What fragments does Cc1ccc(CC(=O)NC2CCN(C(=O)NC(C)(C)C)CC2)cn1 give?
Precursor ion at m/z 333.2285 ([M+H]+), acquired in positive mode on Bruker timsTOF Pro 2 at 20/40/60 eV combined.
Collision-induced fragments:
ABUNDANT | 234.161 [C13H20N3O+]; 134.061 [C8H8NO+]; 277.166 [C14H21N4O2+]; 333.229 [C18H29N4O2+]; 151.087 [C8H11N2O+]; 84.081 [C5H10N+]; 260.139 [C14H18N3O2+]; 106.066 [C7H8N+]
LESS ABUNDANT | 127.087 [C6H11N2O+]; 101.108 [C5H13N2+]
